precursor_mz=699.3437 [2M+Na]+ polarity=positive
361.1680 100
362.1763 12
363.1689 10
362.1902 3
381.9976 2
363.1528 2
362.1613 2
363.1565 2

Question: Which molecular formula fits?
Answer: C16H26N4O2S
Question: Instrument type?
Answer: Bruker timsTOF Pro 2
Question: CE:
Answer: 40 eV
Question: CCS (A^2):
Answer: 248.8
